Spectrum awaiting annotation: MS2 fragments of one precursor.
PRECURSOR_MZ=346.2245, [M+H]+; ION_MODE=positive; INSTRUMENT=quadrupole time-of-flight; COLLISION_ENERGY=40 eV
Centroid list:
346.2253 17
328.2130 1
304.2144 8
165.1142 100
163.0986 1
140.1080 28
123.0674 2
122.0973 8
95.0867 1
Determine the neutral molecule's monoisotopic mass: 345.2165
Formula, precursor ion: C18H28N5O2+
Assigned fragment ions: 304.2144 C16H26N5O+; 165.1142 C8H13N4+; 140.1080 C8H14NO+; 122.0973 C8H12N+
What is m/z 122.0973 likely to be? C8H12N+
Which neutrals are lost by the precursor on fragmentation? C2H2O (ketene) to 304.2144
State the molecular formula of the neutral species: C18H27N5O2
DBE: 8
Substructures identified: amide, aniline nitrogen, piperidine, pyrrolidine, pyrimidine
Propose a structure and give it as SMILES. CC(=O)N1CCC(CCC(=O)Nc2cncnc2N2CCCC2)CC1
